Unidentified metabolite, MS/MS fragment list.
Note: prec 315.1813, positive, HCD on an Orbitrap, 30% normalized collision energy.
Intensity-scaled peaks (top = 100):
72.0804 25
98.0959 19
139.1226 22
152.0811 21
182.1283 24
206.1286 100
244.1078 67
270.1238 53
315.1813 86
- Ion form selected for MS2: [M+H]+
- Which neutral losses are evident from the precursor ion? C2H7N (dimethylamine or ethylamine) to 270.1238
- Formula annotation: C17H22N4O2
- Proposed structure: CCN1CCN(c2cc(=O)n(-c3cccc(C)c3)c(=O)[nH]2)CC1
